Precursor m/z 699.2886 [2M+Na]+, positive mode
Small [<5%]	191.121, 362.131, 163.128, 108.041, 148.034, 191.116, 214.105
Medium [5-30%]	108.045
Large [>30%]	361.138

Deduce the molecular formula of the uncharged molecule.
C17H18N6O2
Translate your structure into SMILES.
Cn1cccc1C(=O)N1CCCCC1c1nc(-c2ncccn2)no1
Which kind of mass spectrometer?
Bruker timsTOF Pro 2
CE:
60 eV
Collision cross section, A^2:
247.3
